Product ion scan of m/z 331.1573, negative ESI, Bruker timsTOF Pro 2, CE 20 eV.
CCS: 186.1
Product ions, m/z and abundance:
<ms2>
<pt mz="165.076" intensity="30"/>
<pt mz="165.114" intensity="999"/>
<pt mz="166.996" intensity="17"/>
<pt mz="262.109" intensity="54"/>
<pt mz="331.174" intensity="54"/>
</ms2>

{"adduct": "[M-H]-", "formula": "C17H21FN4O2", "rdbe": "9", "groups": "amide; methoxy; benzene ring; piperidine; aryl fluoride", "smiles": "N1(C(=O)Cc2cc(F)ccc2OC)CCCCC1c1n[nH]c(C)n1"}
